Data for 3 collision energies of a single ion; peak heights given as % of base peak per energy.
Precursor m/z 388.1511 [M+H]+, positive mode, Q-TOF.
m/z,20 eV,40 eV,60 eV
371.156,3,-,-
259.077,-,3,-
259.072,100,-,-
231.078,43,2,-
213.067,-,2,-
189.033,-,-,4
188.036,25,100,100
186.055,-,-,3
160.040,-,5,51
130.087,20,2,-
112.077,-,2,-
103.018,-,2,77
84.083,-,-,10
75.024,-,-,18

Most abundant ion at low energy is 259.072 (C13H11N2O4+); at high energy it is 188.036 (C10H6NO3+).
Question: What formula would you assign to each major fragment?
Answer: 259.072 C13H11N2O4+, 231.078 C12H11N2O3+, 188.036 C10H6NO3+, 160.040 C9H6NO2+, 130.087 C6H12NO2+, 103.018 C7H3O+, 75.024 C6H3+
Question: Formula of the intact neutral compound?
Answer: C19H21N3O6
Question: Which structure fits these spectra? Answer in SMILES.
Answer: CN(CC(=O)N1CCCC(C(=O)O)C1)C(=O)c1ccc2c(c1)C(=O)N(C)C2=O
